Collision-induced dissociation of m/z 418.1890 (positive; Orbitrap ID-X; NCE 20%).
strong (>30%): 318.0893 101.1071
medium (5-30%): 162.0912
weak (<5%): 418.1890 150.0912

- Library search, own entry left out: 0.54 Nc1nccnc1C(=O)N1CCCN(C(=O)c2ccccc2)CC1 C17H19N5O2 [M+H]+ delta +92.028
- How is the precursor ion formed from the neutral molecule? [M+H]+
- What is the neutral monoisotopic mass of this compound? 417.1819
- Which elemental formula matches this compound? C22H28ClN3O3
- Total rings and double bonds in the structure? 10
- Enter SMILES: COc1ccc(C(CNC(=O)COc2ccc(Cl)cc2)N2CCN(C)CC2)cc1
